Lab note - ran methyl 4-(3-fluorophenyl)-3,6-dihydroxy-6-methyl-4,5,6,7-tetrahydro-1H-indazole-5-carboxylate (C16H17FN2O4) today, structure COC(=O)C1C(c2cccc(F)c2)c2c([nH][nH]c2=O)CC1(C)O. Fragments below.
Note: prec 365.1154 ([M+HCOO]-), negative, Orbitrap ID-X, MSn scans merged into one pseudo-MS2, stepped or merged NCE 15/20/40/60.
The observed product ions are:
[41.998, 4](CNO-) [54.035, 2] [97.041, 38](C4H5N2O-) [139.051, 100](C6H7N2O2-) [245.073, 3](C13H10FN2O2-) [319.110, 35](C16H16FN2O4-)
